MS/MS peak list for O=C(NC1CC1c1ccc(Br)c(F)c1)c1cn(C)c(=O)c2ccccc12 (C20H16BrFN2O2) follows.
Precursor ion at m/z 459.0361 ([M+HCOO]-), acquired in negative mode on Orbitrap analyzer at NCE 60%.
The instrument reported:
Dominant (30-100%): [78.9183]
Intermediate (5-30%): [41.9981 44.9977 130.0657 158.0606 213.0663]
Minor (0-5%): [52.0188 172.9402 181.0071 186.0553 198.0427 225.0663]
